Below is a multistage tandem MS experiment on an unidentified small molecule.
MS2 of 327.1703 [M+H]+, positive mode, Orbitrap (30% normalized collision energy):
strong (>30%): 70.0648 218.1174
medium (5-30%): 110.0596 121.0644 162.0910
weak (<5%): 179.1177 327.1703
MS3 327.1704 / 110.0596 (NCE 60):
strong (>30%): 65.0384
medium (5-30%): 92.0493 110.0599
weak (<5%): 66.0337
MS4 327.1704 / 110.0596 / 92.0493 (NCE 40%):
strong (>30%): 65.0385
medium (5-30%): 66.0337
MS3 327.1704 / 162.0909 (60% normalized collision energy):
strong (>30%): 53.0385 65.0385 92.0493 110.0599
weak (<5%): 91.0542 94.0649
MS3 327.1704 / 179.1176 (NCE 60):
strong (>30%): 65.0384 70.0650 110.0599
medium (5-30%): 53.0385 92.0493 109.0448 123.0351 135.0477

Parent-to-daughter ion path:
C19H23N2O3+, minus C13H15NO2 gives C6H8NO+, minus H2O gives C6H6N+
C19H23N2O3+, minus C9H11NO2 gives C10H12NO+
C19H23N2O3+, minus C9H8O2 gives C10H15N2O+
{"formula": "C19H22N2O3", "smiles": "COc1ccc(CC(=O)N2CCC(Oc3ccc(C)cn3)C2)cc1"}
